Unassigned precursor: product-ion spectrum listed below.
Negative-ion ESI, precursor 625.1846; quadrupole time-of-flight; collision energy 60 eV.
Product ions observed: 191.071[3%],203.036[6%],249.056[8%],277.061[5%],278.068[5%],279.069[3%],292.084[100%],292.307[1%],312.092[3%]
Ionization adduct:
[2M-H]-
Q: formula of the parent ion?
C30H23F2N10O4-
Major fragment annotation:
292.084 C15H10N5O2-; 278.068 C14H8N5O2-
MolecularFormula:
C15H12FN5O2
What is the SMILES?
COc1ncccc1C(=O)Nc1cc(-c2nc[nH]n2)ccc1F
Title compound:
N-[2-fluoro-5-(1H-1,2,4-triazol-3-yl)phenyl]-2-methoxypyridine-3-carboxamide
